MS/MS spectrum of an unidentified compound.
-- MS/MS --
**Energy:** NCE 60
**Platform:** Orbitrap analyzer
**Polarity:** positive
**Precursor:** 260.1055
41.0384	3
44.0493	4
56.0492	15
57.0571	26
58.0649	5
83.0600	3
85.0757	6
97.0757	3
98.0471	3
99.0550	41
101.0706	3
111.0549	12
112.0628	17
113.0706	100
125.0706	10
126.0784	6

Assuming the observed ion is [M+H]+, M is 260.1055 - 1.0073 = 259.0982 Da.
Taking C10H17N3O3S from the 11 candidates at 5 ppm (-3.2 ppm error, RDBE 4).
Going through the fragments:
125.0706 C6H9N2O+, loss of C4H9NO2S
113.0706 C5H9N2O+, loss of C5H9NO2S
112.0628 C5H8N2O+, loss of C5H10NO2S
111.0549 C5H7N2O+, loss of C5H11NO2S
99.0550 C4H7N2O+, loss of C6H11NO2S
57.0571 C3H7N+, loss of C7H11N2O3S
56.0492 C3H6N+, loss of C7H12N2O3S
Fragment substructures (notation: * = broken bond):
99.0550 *C1CN(C)C(=O)N1*
Formula C10H17N3O3S - structure CN1CC2CN(S(=O)(=O)C3CC3)CCN2C1=O.
